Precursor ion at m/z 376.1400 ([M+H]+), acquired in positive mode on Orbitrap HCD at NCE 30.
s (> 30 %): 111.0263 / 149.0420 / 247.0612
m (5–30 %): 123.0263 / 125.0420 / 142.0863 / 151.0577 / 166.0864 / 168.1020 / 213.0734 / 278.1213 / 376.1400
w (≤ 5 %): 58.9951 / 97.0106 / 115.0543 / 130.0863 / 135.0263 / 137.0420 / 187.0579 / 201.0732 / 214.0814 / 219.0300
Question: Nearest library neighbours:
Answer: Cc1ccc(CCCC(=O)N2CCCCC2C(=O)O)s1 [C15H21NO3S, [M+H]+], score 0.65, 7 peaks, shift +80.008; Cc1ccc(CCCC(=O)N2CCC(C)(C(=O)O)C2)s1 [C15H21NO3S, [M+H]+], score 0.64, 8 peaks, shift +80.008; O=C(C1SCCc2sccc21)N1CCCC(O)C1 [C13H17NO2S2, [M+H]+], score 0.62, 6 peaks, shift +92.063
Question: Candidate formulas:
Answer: C14H24F3NO5S (0.0 ppm), C20H25NO2S2 (+0.1 ppm), C15H18ClN9O (+1.2 ppm), C14H22ClF4N3O2 (-2.5 ppm), C15H26ClF3NO2P (-3.9 ppm); 48 CHNOPSFCl formulas within 5 ppm
Question: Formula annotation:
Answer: C20H25NO2S2
Question: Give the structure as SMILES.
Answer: Cc1ccsc1C(=CCCN1CCCC(C(=O)O)C1)c1sccc1C
Question: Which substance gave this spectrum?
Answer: tiagabine
